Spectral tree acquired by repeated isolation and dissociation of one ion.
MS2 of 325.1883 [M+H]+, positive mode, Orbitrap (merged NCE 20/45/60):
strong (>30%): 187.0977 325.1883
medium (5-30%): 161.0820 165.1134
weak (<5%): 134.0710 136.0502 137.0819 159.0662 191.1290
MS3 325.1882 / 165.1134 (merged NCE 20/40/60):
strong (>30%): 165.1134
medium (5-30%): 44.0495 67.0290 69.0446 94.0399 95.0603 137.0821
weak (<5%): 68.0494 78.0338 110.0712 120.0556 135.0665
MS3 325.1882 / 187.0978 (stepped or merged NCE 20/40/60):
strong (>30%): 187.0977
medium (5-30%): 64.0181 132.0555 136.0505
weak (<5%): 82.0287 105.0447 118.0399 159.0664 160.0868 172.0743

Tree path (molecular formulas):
C16H21N8+, minus C8H8N4 gives C8H13N4+
C16H21N8+, minus C6H10N4 gives C10H11N4+
{"formula": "C16H20N8", "smiles": "CCNc1nccc(N2CCN(c3nccn4nccc34)CC2)n1", "name": "N-ethyl-4-(4-{pyrazolo[1,5-a]pyrazin-4-yl}piperazin-1-yl)pyrimidin-2-amine"}
